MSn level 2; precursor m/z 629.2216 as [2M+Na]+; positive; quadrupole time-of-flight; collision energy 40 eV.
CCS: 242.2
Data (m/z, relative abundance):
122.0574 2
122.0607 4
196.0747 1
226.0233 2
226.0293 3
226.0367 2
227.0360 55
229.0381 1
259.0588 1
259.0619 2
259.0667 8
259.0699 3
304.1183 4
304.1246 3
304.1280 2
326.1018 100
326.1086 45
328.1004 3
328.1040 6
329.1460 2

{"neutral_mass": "303.1154", "formula": "C14H17N5OS", "groups": "amide; thioether; benzene ring; imidazole", "smiles": "CC(Sc1nnc2n(C)c3ccccc3n12)C(=O)N(C)C"}
